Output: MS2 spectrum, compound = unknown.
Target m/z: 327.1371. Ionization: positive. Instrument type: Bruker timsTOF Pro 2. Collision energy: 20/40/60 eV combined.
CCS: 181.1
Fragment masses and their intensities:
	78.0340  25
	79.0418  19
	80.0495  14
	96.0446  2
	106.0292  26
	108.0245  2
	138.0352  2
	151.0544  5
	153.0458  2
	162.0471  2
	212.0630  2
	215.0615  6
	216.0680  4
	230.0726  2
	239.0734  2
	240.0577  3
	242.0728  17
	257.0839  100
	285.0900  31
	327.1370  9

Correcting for [M+H]+, the parent compound comes out at 327.1371 - 1.0073 = 326.1298 Da.
Q: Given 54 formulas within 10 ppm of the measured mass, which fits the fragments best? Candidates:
C18H19ClN4 0.0 ppm, 96%
C16H15FN6O +2.1 ppm, 100%
C19H14N6 +5.6 ppm, 99%
Candidates C16H15FN6O and C19H14N6 explain the spectrum equally; C16H15FN6O is correct (+2.1 ppm, RDBE 12).
Fragment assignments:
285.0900 C13H10FN6O+, loss of propene (C3H6)
216.0680 C10H7FN5+, loss of C6H9NO
215.0615 C12H8FN2O+, loss of C4H8N4
106.0292 C6H4NO+, loss of C10H12FN5
80.0495 C5H6N+, loss of C11H10FN5O
78.0340 C5H4N+, loss of C11H12FN5O
Fragment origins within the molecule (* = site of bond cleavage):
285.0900 *n1nnnc1-c1ccc(NC(=O)c2cccnc2)cc1F
215.0615 *c1ccc(NC(=O)c2cccnc2)cc1F
106.0292 *C(=O)c1cccnc1
80.0495 *c1cccnc1
Everything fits N-{3-fluoro-4-[1-(propan-2-yl)-1H-1,2,3,4-tetrazol-5-yl]phenyl}pyridine-3-carboxamide, C16H15FN6O, SMILES CC(C)n1nnnc1-c1ccc(NC(=O)c2cccnc2)cc1F.
